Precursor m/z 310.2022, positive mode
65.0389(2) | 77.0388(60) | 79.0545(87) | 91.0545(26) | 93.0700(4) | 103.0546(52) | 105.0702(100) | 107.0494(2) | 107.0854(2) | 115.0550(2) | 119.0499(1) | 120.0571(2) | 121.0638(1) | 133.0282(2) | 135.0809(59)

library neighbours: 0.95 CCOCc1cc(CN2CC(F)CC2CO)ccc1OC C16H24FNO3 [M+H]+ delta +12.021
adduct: [M+H]+
neutral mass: 309.1940
formula: C17H27NO4
precursor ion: C17H28NO4+
fragments: 135.0809 C9H11O+; 105.0702 C8H9+; 103.0546 C8H7+; 79.0545 C6H7+; 77.0388 C6H5+
smiles: CCOCc1cc(CN2CC(OC)CC2CO)ccc1OC
instrument: Bruker timsTOF Pro 2
collision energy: 60 eV
ccs: 173.9
